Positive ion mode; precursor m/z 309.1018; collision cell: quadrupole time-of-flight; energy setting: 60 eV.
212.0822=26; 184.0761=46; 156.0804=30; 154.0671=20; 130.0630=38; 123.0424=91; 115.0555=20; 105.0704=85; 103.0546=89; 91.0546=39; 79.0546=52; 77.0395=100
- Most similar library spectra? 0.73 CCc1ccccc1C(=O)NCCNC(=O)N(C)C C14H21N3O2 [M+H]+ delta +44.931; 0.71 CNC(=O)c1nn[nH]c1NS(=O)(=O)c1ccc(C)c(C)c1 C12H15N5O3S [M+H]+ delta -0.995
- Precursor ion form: [M+H]+
- Uncharged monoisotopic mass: 308.0943
- Candidate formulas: C13H16N4O3S (+0.7 ppm), C12H19Cl2FN4 (-8.3 ppm), C9H12N10OS (+9.4 ppm); 56 CHNOPSFCl formulas within 10 ppm
- what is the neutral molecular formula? C13H16N4O3S
- Fragment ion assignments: 105.0704 C8H9+; 103.0546 C8H7+; 91.0546 C7H7+; 77.0395 C6H5+
- double_bond_equivalents: 8
- Write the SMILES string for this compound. Cc1ccc(C)c(S(=O)(=O)Nc2n[nH]c(C)c2C(N)=O)c1
- Give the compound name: 3-(2,5-dimethylbenzenesulfonamido)-5-methyl-1H-pyrazole-4-carboxamide
